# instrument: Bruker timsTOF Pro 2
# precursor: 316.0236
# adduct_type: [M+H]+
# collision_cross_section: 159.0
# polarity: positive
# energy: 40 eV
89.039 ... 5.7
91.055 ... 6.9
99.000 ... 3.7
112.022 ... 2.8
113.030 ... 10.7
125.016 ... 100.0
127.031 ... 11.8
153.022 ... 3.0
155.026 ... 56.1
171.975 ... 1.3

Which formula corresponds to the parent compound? C13H14ClNO2S2. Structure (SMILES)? COc1ccc(Cl)cc1CS(=O)Cc1csc(C)n1.
